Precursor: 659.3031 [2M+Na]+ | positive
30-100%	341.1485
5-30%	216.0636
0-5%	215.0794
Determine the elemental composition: C17H22N2O4. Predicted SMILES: c1cccc(C(=O)NCCC(=O)NC2(C(=O)O)CCCCC2)c1. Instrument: Bruker timsTOF Pro 2. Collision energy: 40 eV. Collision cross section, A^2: 249.3.
